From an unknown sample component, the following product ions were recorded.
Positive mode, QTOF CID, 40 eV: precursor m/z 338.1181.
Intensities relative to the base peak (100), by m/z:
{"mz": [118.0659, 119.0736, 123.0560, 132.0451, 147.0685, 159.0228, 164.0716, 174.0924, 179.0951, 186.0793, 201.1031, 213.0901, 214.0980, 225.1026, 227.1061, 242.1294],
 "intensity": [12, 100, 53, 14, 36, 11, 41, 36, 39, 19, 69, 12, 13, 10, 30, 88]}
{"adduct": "[M+H]+", "neutral_mass": "337.1096", "fragments": "179.0951 C10H13NO2+; 164.0716 C9H10NO2+; 147.0685 C9H9NO+; 132.0451 C8H6NO+; 119.0736 C8H9N+; 118.0659 C8H8N+", "formula": "C15H19N3O4S", "rdbe": "8", "smiles": "CCc1cccc(C(=O)OC)c1NS(=O)(=O)c1cn(C)c(C)n1"}
